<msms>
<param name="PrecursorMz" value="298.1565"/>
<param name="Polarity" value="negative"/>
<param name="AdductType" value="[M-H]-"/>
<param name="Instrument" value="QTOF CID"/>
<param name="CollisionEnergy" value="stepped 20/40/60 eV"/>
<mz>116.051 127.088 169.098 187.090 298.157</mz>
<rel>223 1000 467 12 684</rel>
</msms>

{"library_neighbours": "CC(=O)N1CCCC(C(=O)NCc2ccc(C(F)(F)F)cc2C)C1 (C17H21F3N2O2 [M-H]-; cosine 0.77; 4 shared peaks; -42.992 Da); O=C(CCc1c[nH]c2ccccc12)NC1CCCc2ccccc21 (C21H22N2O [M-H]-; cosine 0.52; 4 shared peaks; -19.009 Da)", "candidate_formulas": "C17H21N3O2 (+1.3 ppm), C12H21F4N3O (+5.7 ppm), C12H27FNO4P (-8.0 ppm), C10H26N3O5P (+9.3 ppm); 23 CHNOPSFCl formulas within 10 ppm", "formula": "C17H21N3O2", "precursor_ion": "C17H20N3O2-", "fragments": "169.098 C8H13N2O2-; 127.088 C6H11N2O-; 116.051 C8H6N-", "smiles": "NC(=O)C1CCCN(C(=O)CCc2c[nH]c3ccccc23)C1"}
